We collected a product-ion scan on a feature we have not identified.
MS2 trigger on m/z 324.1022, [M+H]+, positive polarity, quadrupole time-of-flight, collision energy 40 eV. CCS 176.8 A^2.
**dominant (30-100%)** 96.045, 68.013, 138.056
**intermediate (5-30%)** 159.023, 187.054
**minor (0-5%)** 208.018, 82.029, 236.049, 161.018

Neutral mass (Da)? 323.0940
Note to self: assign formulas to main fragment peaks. 187.054 C7H11N2O2S+, 138.056 C7H8NO2+, 96.045 C5H6NO+
The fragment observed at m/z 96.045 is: C5H6NO+
Give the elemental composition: C14H17N3O4S
What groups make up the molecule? ester; amide; thiazole
Which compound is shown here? ethyl 2-(3-ethyl-5-methyl-1,2-oxazole-4-amido)-4-methyl-1,3-thiazole-5-carboxylate
Structure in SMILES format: c1(C)nc(NC(=O)c2c(CC)noc2C)sc1C(=O)OCC
